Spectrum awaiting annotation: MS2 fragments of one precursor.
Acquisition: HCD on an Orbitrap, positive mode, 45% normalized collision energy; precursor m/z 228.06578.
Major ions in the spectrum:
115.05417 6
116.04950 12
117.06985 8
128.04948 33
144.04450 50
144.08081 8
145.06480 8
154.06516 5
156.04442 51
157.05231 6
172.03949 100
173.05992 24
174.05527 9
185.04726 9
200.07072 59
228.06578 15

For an [M+H-H2O]+ ion, the uncharged species has mass 228.06578 + 17.0033 = 245.0691 Da.
Only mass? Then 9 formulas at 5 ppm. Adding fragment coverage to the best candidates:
C5H13ClFN5O3 -0.1 ppm, 89%
C13H11NO4 +1.1 ppm, 100%
C8H12ClN5O2 +4.6 ppm, 33%
Anyone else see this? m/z 154.06516 fits C11H8N+ from C13H11NO4 but nothing from C5H13ClFN5O3.
With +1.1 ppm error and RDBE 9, C13H11NO4 fits the fragments better than the alternatives.
Major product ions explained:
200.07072 C12H10NO2+, loss of carbon monoxide (CO)
172.03949 C10H6NO2+, loss of C3H4O
156.04442 C10H6NO+, loss of C3H4O2
144.04450 C9H6NO+, loss of C4H4O2
128.04948 C9H6N+, loss of C4H4O3
Cleavage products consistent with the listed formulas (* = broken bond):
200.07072 *c1c[nH]cc1-c1ccc2c(c1)OCCO2
The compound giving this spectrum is 4-(2,3-dihydro-1,4-benzodioxin-6-yl)-1H-pyrrole-3-carboxylic acid, C13H11NO4, SMILES O=C(O)c1c[nH]cc1-c1ccc2c(c1)OCCO2.
